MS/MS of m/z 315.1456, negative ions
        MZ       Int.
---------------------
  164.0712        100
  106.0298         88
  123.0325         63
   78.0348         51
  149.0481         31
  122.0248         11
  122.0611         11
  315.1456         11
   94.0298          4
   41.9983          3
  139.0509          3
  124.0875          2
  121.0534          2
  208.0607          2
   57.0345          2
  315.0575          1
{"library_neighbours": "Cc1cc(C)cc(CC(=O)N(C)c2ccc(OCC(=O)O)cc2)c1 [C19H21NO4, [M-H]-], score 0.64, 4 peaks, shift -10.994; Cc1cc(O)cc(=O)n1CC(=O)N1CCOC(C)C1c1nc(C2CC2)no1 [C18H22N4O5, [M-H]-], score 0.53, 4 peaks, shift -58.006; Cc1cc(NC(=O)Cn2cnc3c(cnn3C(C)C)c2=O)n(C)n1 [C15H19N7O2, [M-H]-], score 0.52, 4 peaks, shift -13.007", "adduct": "[M-H]-", "candidate_formulas": "C12H24F3N2O2P (+0.4 ppm), C11H20F4N4O2 (+2.0 ppm), C16H20N4O3 (-2.1 ppm), C13H26F2O4S (+2.8 ppm); 19 CHNOPSFCl formulas within 5 ppm", "formula": "C16H20N4O3", "smiles": "c1cc(NC(=O)Nc2cn(C)nc2CC)cc2c1OC(C)(C)O2", "instrument": "Orbitrap ID-X, MSn scans merged into one pseudo-MS2", "collision_energy": "merged NCE 15/20/40/60"}
